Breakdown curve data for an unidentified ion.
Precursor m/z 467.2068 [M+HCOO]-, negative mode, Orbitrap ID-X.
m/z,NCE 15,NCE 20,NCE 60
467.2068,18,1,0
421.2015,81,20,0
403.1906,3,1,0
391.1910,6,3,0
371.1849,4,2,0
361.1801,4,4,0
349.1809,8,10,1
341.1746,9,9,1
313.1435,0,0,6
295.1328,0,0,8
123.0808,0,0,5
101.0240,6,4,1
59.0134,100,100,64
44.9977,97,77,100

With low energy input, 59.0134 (C2H3O2-) is the prominent product ion; with high energy input, 44.9977 (CHO2-) is.
Q: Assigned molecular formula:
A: C23H31FO6
Q: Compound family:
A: Lipids and lipid-like molecules > Steroids and steroid derivatives > Pregnane steroids
Q: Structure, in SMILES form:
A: CC(=O)OCC(=O)C1(O)CCC2C3CCC4=CC(=O)CCC4(C)C3(F)C(O)CC21C
Q: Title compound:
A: Fludrocortisone acetate
